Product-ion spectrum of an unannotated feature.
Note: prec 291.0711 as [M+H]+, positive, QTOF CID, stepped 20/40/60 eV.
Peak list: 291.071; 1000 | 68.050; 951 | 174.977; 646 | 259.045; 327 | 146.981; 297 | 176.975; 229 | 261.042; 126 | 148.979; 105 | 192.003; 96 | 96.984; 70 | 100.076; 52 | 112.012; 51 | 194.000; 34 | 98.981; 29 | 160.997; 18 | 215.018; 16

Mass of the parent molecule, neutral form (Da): 290.0634. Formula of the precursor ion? C12H14ClF2N2O2+. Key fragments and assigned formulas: 259.045 C11H10ClF2N2O+; 192.003 C7H5ClF2NO+; 174.977 C7H2ClF2O+; 146.981 C6H2ClF2+; 112.012 C6H2F2+; 100.076 C5H10NO+; 68.050 C4H6N+. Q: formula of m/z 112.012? C6H2F2+. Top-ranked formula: C12H13ClF2N2O2. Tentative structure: COC1CNCC1NC(=O)c1cc(F)c(F)cc1Cl.
